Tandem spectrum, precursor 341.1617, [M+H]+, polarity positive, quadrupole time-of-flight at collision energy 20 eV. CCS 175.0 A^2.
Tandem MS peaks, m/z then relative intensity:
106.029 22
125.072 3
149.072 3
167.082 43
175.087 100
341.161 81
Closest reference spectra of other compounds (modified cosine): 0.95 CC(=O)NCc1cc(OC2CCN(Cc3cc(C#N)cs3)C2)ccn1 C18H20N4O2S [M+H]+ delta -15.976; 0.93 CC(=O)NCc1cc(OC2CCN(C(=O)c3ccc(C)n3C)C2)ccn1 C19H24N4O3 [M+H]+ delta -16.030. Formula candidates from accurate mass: C18H20N4O3 (+2.6 ppm), C11H17FN10O2 (+7.1 ppm), C11H25FN6OS2 (+8.5 ppm), C11H25N4O6P (+9.6 ppm); 48 CHNOPSFCl formulas within 10 ppm. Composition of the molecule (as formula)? C18H20N4O3. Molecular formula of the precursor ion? C18H21N4O3+. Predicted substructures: amide, tertiary amine, nitrile, pyridine, pyrrolidine, furan. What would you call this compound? N-{[4-({1-[(5-cyanofuran-2-yl)methyl]pyrrolidin-3-yl}oxy)pyridin-2-yl]methyl}acetamide. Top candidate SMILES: CC(=O)NCc1cc(OC2CCN(Cc3ccc(C#N)o3)C2)ccn1.
